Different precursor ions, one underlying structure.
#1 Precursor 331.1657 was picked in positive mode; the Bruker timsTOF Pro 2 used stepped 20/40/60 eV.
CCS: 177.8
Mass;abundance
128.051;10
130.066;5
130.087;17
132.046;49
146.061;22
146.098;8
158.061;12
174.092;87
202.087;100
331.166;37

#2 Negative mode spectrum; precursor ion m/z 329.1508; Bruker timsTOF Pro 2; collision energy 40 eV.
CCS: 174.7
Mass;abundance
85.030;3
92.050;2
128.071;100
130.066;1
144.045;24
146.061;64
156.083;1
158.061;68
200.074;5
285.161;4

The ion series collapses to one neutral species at 330.1584 from 331.1657 as [M+H]+; 330.1581 from 329.1508 as [M-H]-.
1. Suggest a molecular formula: C18H22N2O4
2. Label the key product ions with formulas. from the [M-H]- precursor, 200.074 C12H10NO2-, 158.061 C10H8NO-, 146.061 C9H8NO-, 144.045 C9H6NO-, 128.071 C6H10NO2-
3. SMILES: CC1(C(=O)O)CCN(C(=O)CCC2Cc3ccccc3NC2=O)C1
